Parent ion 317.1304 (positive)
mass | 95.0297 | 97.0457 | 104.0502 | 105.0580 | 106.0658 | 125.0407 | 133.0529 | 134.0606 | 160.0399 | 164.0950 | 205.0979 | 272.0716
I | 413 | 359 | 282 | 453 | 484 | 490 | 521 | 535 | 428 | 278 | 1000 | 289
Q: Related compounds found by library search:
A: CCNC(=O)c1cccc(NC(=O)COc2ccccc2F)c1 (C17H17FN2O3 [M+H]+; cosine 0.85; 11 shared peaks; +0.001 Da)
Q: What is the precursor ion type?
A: [M+H]+
Q: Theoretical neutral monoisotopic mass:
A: 316.1223
Q: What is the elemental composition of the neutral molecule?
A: C17H17FN2O3
Q: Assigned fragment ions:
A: 160.0399 C9H6NO2+, 134.0606 C8H8NO+, 125.0407 C7H6FO+
Q: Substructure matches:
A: amide, benzene ring, aryl fluoride
Q: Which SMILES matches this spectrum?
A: CCNC(=O)c1cccc(NC(=O)COc2cccc(F)c2)c1
Q: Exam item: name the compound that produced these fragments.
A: N-ethyl-3-[2-(3-fluorophenoxy)acetamido]benzamide
Q: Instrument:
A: Bruker timsTOF Pro 2
Q: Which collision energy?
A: 40 eV
Q: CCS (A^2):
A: 182.9
